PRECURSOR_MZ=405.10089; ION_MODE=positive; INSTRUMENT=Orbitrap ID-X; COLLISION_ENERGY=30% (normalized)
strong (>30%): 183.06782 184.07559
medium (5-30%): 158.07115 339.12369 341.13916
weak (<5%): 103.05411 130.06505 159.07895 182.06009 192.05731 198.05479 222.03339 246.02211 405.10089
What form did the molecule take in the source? [M+H]+
Anyone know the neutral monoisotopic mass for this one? 404.0943
Composition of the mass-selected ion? C21H17N4O3S+
What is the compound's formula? C21H16N4O3S
Annotated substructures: lactam; aniline nitrogen; sulfonamide; benzene ring; pyrazole
SMILES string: CN1C(=O)c2cccc3c(S(=O)(=O)Nc4cc(-c5ccccc5)[nH]n4)ccc1c23
